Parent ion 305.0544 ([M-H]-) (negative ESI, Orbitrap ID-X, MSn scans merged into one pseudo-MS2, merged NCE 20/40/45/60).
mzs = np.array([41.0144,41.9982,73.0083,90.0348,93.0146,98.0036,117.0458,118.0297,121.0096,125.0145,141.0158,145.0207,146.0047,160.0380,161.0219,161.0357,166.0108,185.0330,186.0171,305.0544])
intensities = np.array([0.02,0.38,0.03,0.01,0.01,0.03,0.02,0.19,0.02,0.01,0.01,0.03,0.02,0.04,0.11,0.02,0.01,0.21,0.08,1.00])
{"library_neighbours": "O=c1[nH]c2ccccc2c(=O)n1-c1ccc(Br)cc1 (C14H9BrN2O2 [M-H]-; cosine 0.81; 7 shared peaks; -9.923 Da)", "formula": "C15H9F3N2O2", "precursor_ion": "C15H8F3N2O2-", "smiles": "O=c1[nH]c2ccccc2c(=O)n1-c1cccc(C(F)(F)F)c1"}
